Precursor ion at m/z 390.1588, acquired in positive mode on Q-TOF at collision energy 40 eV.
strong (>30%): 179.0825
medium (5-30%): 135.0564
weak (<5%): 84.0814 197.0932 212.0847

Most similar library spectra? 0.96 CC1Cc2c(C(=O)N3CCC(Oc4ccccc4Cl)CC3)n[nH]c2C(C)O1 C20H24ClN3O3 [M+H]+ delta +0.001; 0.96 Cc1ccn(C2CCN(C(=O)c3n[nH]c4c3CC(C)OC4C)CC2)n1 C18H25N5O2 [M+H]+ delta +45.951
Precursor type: [M+H]+
State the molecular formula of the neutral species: C20H24ClN3O3
Fragmentation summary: 212.0847 C11H15ClNO+
Which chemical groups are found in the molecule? amide; benzene ring; piperidine; pyrazole; aryl chloride
Predicted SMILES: CC1Cc2c(C(=O)N3CCC(Oc4ccc(Cl)cc4)CC3)n[nH]c2C(C)O1
